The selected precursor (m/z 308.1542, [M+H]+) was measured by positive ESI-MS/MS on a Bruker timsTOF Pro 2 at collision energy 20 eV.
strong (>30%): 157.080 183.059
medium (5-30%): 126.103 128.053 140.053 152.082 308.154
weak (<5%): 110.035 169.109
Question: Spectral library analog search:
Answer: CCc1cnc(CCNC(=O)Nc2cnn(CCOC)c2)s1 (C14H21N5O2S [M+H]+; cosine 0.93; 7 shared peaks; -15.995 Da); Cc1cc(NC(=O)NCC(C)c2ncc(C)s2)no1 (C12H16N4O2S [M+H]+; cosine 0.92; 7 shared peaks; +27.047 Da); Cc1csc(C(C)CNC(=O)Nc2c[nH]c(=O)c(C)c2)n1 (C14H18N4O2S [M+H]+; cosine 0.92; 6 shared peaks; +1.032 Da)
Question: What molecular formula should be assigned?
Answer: C14H21N5OS
Question: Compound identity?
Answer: 1-[2-(4,5-dimethyl-1,3-thiazol-2-yl)ethyl]-3-[1-(propan-2-yl)-1H-pyrazol-4-yl]urea
Question: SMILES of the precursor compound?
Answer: Cc1nc(CCNC(=O)Nc2cnn(C(C)C)c2)sc1C
